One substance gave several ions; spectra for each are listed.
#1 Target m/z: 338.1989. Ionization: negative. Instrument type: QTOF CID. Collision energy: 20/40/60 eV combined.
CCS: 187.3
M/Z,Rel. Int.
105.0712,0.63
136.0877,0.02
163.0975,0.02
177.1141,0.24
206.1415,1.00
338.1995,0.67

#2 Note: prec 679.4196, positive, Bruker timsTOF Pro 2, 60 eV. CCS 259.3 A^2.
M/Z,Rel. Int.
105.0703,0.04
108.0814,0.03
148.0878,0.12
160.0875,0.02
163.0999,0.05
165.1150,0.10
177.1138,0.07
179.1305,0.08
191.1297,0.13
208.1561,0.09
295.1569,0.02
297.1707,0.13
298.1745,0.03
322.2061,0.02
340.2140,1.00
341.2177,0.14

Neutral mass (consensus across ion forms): 339.2062 from 338.1989 as [M-H]-; 339.2062 from 679.4196 as [2M+H]+
Elemental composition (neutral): C19H25N5O
Write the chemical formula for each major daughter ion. from the [2M+H]+ precursor, 340.2140 C19H26N5O+, 297.1707 C17H21N4O+, 191.1297 C10H15N4+, 165.1150 C8H13N4+, 148.0878 C8H10N3+
Annotated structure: Cc1nnc(C2CN(C)CC23CN(C(=O)Cc2ccccc2C)C3)[nH]1
